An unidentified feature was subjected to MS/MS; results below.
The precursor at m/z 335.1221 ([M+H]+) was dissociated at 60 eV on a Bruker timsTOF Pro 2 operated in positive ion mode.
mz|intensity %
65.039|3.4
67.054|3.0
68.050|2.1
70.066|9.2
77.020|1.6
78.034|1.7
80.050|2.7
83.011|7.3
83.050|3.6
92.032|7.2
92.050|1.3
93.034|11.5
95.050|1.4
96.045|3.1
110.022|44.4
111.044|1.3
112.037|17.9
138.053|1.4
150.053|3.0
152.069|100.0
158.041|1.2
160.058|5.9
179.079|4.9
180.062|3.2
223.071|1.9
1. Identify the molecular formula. C14H17F3N2O4
2. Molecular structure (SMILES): O=C1C(NC(=O)C2(C(=O)O)CC=CC2)CCCN1CC(F)(F)F
